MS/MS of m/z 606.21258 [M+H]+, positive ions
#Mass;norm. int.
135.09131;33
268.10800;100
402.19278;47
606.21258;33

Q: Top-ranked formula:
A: C32H27F4N5O3
Q: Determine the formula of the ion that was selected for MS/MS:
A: C32H28F4N5O3+
Q: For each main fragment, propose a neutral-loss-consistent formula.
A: 402.19278 C23H24N5O2+, 268.10800 C15H14N3O2+, 135.09131 C8H11N2+
Q: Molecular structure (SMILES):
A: CCOc1ccc(-n2c(C(C)N(Cc3cccnc3)C(=O)Cc3ccc(F)c(C(F)(F)F)c3)nc3ncccc3c2=O)cc1
Q: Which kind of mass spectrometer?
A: Orbitrap ID-X
Q: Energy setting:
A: NCE 20
